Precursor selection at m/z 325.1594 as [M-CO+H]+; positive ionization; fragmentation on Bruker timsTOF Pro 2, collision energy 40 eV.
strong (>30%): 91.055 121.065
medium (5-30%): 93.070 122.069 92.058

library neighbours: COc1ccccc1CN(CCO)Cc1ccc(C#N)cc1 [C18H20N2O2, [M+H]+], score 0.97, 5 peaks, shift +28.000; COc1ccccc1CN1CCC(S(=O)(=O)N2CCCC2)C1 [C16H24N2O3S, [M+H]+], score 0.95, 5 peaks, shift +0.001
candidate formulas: C17H24N2O4S (+3.9 ppm), C15H26FO6P (+5.5 ppm), C10H19ClF2N10 (+5.6 ppm), C12H24F4N2O3S (+7.6 ppm), C22H24O2S (-7.6 ppm); 67 CHNOPSFCl formulas within 10 ppm
formula: C17H24N2O4S
fragments: 121.065 C8H9O+; 93.070 C7H9+; 91.055 C7H7+
groups: lactam, sulfonamide, benzene ring, piperazine
smiles: CC(C)CN1CCN(S(=O)(=O)c2ccc3c(c2)CCCO3)CC1=O
